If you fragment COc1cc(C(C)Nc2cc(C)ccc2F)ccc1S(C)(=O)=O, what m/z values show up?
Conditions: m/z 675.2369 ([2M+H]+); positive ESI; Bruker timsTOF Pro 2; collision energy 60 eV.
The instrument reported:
strong (>30%): 151.0768
medium (5-30%): 106.0659 119.0507 121.0654 121.0683 134.0735 135.0422 135.0453 150.0661 150.0711
weak (<5%): 149.0581 149.0629
Ion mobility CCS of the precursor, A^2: 247.6
